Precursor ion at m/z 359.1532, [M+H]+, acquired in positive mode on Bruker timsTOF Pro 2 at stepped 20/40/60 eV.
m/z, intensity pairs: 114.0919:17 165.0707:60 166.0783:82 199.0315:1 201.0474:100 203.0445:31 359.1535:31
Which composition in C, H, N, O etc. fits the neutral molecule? C20H23ClN2O2
SMILES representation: OC1CCN(CC(=O)NC(c2ccccc2)c2ccc(Cl)cc2)CC1
